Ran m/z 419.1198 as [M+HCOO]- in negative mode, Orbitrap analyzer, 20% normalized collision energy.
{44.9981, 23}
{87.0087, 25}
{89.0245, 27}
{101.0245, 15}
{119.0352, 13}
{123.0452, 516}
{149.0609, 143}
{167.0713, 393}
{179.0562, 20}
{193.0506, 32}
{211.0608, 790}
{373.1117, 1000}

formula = C16H22O10
precursor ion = C17H23O12-
fragments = 211.0608 C10H11O5-; 193.0506 C10H9O4-; 167.0713 C9H11O3-; 149.0609 C9H9O2-; 123.0452 C7H7O2-
np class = Terpenoids / Monoterpenoids / Iridoids monoterpenoids
smiles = O=C(O)C1=COC(OC2OC(CO)C(O)C(O)C2O)C2C(CO)=CCC12
name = Geniposidic acid
reported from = Eucommia ulmoides, Gardenia jasminoides and others
